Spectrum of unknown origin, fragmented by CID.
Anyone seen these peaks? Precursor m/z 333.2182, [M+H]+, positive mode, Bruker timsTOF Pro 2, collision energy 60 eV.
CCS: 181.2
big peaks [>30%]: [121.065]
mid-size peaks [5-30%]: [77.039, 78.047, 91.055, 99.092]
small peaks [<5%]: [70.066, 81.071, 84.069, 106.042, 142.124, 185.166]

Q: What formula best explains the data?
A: C19H28N2O3
Q: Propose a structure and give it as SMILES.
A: C1COC(CCN2CCN(C(=O)Cc3ccc(OC)cc3)CC2)C1
Q: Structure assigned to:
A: 2-(4-methoxyphenyl)-1-{4-[2-(oxolan-2-yl)ethyl]piperazin-1-yl}ethan-1-one
